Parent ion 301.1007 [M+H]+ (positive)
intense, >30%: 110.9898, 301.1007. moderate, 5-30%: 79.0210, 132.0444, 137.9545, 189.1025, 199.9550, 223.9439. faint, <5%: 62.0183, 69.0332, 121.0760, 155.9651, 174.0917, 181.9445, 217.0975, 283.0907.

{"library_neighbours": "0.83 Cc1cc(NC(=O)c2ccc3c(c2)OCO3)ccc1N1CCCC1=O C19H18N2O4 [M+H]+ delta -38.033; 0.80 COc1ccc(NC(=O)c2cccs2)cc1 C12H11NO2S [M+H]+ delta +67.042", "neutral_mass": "300.0932", "candidate_formulas": "C16H16N2O2S (+0.6 ppm), C11H19F2O5P (-1.3 ppm), C10H22Cl2N4S (-2.7 ppm); 24 CHNOPSFCl formulas within 5 ppm", "formula": "C16H16N2O2S", "fragments": "283.0907 C16H15N2OS+, 189.1025 C11H13N2O+, 132.0444 C8H6NO+, 110.9898 C5H3OS+, 69.0332 C4H5O+", "smiles": "Cc1cc(NC(=O)c2ccsc2)ccc1N1CCCC1=O", "instrument": "Orbitrap ID-X", "collision_energy": "NCE 20/45/60 merged"}
